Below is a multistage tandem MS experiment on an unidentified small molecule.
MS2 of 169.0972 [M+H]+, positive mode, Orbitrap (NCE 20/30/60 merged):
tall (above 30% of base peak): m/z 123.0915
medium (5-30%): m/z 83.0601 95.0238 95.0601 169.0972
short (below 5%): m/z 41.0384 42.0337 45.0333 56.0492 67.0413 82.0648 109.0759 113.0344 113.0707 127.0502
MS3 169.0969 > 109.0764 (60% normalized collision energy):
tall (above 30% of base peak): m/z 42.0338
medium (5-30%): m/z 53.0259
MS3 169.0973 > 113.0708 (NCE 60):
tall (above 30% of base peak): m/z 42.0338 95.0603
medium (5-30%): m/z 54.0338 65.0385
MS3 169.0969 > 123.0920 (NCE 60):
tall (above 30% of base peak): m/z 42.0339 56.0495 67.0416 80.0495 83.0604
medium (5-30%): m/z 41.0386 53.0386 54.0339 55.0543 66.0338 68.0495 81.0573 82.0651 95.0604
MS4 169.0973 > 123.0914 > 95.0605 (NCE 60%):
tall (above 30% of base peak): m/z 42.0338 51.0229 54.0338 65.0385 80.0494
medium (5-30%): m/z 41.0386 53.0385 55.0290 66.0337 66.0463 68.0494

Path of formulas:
C8H13N2O2+ -(C2H4O2)-> C6H9N2+
C8H13N2O2+ -(C3H4O)-> C5H9N2O+
C8H13N2O2+ -(CH2O2)-> C7H11N2+ -(C2H4)-> C5H7N2+
What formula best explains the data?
C8H12N2O2
Molecular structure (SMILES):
CCC(C(=O)O)n1nccc1C
